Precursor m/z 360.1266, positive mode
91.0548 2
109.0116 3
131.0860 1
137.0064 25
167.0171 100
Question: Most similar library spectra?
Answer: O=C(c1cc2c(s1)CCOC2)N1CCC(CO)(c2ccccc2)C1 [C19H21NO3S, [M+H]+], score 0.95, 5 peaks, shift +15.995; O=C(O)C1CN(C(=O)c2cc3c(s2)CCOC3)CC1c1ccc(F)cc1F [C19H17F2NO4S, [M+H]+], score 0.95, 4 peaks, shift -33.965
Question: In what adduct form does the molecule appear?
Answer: [M+H]+
Question: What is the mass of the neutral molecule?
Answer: 359.1191
Question: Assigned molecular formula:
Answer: C19H21NO4S
Question: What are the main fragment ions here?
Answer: 167.0171 C8H7O2S+, 137.0064 C7H5OS+
Question: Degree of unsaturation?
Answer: 10
Question: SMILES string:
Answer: C1COCc2cc(C(=O)NCC(CC)(C(=O)O)c3ccccc3)sc21
Question: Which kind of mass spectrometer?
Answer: Bruker timsTOF Pro 2
Question: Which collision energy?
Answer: 40 eV
Question: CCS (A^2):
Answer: 183.8
